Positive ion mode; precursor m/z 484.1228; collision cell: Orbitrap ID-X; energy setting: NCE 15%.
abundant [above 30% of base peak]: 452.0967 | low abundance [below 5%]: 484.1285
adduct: [M+H]+
formula: C24H26BrN3O3
class: Organoheterocyclic compounds > Quinolines and derivatives > Indoloquinolines
smiles: COC12CC(COC(=O)c3cncc(Br)c3)CN(C)C1Cc1cn(C)c3cccc2c13
name: nicergoline
